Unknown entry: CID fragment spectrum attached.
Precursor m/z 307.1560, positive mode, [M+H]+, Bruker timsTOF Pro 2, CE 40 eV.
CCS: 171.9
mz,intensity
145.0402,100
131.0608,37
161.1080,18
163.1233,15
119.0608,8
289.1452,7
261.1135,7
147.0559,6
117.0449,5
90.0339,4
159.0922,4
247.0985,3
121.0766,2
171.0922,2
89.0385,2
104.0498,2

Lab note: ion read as [M+H]+, so M = 307.1560 - 1.0073 = 306.1487 Da.
29 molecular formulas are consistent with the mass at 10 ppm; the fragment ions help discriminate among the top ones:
C15H19FN4O2 -1.6 ppm, 92%
C18H18N4O +2.2 ppm, 96%
C16H23N2O2P -3.2 ppm, 91%
C17H23ClN2O -3.8 ppm, 91%
Of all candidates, C18H18N4O explains the product ions best (+2.2 ppm, RDBE 12).
Annotated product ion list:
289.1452 C18H17N4+, loss of water (H2O)
261.1135 C16H13N4+, loss of C2H6O
163.1233 C10H15N2+, loss of C8H4N2O
161.1080 C10H13N2+, loss of C8H6N2O
147.0559 C8H7N2O+, loss of C10H12N2
145.0402 C8H5N2O+, loss of C10H14N2
131.0608 C8H7N2+, loss of C10H12N2O
119.0608 C7H7N2+, loss of C11H12N2O
117.0449 C7H5N2+, loss of C11H14N2O
Proposed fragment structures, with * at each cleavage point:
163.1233 *Nc1ccccc1N1CCCC1
161.1080 *Nc1ccccc1N1CCCC1
147.0559 *C(=O)c1[nH]nc2ccccc12
145.0402 *C(=O)c1[nH]nc2ccccc12
Spectrum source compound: C1CCCN1c1ccccc1NC(=O)c1[nH]nc2ccccc12, C18H18N4O.
